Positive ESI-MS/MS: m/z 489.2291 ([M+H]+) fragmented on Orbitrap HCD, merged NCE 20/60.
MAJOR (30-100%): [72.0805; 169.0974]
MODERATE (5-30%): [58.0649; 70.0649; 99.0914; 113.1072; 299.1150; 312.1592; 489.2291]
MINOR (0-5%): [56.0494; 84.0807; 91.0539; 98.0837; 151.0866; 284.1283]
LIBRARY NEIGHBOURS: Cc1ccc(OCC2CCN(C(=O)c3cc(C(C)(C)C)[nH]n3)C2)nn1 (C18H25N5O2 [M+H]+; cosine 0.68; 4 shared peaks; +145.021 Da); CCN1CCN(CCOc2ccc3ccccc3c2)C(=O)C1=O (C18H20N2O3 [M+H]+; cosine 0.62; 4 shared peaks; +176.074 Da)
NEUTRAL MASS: 488.2206
FORMULA: C23H32N6O4S
FRAGMENTS: 99.0914 C5H11N2+, 72.0805 C4H10N+, 58.0649 C3H8N+
CLASS: Benzenesulfonamides
SMILES: CCCc1nc(C)c2c(=O)nc(-c3cc(S(=O)(=O)N4CCN(CC)CC4)ccc3OCC)[nH]n12
